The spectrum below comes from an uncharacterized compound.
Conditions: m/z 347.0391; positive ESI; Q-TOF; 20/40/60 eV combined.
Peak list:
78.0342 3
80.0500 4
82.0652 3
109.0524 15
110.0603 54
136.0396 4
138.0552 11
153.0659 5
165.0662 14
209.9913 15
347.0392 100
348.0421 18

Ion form [M+H]+; neutral M computed as 347.0391 - 1.0073 = 346.0318.
Allowing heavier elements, C16H15BrN2O2 fits at +0.4 ppm (RDBE 10).
Fragment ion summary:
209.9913 C9H9BrN+, loss of C7H7NO2
165.0662 C8H9N2O2+, loss of C8H7Br
153.0659 C7H9N2O2+, loss of C9H7Br
138.0552 C7H8NO2+, loss of C9H8BrN
136.0396 C7H6NO2+, loss of C9H10BrN
110.0603 C6H8NO+, loss of C10H8BrNO
109.0524 C6H7NO+, loss of C10H9BrNO
Final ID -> Cn1ccc(C(=O)N2CCc3cc(Br)ccc3C2)cc1=O | C16H15BrN2O2
